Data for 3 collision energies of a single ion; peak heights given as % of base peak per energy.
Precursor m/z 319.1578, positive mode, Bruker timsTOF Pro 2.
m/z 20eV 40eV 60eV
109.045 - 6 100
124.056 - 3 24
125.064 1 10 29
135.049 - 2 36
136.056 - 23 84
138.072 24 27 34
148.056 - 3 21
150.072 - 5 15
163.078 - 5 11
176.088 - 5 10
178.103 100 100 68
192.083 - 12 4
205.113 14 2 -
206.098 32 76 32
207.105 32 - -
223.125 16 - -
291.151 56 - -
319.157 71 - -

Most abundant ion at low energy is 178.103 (C11H13FN+); at high energy it is 109.045 (C7H6F+).
Adduct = [M+H]+
Formula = C16H19FN4O2
Smiles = Cc1cc(F)ccc1N1CCCC(n2cc(CCO)nn2)C1=O
Name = 1-(4-fluoro-2-methylphenyl)-3-[4-(2-hydroxyethyl)-1H-1,2,3-triazol-1-yl]piperidin-2-one
